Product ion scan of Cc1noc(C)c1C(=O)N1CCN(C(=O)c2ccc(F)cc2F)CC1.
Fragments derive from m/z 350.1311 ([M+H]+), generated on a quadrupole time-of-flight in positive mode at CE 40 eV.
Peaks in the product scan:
above 30% of base peak:
82.029; 124.040; 141.015
5-30%:
113.020
CCS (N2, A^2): 182.3
